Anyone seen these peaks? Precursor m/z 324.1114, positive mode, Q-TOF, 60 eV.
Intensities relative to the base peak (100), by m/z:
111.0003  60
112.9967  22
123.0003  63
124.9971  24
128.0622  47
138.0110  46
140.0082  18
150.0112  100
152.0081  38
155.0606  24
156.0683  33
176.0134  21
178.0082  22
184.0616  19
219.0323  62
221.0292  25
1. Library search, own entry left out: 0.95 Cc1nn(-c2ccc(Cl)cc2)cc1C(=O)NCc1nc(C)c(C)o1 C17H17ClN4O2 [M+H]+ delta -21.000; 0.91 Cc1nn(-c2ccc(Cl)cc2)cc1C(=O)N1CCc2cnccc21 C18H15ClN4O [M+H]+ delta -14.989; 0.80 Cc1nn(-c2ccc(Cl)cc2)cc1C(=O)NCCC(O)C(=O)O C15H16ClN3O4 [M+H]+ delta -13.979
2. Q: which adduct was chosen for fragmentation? [M+H]+
3. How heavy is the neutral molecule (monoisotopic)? 323.1037
4. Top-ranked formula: C15H18ClN3O3
5. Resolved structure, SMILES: OCC(C)(CO)NC(=O)c1cn(-c2ccc(Cl)cc2)nc1C
6. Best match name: 1-(4-chlorophenyl)-N-(1,3-dihydroxy-2-methylpropan-2-yl)-3-methyl-1H-pyrazole-4-carboxamide
